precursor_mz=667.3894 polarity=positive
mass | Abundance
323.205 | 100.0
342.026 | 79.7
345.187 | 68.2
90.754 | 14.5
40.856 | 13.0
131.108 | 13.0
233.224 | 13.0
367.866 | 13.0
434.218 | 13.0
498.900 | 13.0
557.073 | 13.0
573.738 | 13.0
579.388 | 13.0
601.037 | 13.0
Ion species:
[2M+Na]+
Elemental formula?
C16H26N4O3
In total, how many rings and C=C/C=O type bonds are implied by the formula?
6
Structure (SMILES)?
COC1(CC(=O)N2CCCC(O)(Cc3nncn3C)C2)CCC1
Which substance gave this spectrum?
1-{3-hydroxy-3-[(4-methyl-4H-1,2,4-triazol-3-yl)methyl]piperidin-1-yl}-2-(1-methoxycyclobutyl)ethan-1-one
Which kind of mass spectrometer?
Bruker timsTOF Pro 2
CE:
40 eV
Collision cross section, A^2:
233.4
